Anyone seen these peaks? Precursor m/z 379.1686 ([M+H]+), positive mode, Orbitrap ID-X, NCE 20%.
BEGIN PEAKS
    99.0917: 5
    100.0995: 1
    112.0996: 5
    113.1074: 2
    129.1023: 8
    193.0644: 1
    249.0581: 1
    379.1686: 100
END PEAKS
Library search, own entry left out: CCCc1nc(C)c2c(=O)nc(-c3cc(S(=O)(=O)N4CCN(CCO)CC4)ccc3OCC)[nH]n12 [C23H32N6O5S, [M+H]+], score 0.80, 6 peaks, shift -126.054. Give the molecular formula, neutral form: C19H26N2O4S. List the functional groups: alcohol; tertiary amine; sulfonamide; benzene ring; piperazine. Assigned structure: CCCOc1ccc2cc(S(=O)(=O)N3CCN(CCO)CC3)ccc2c1.
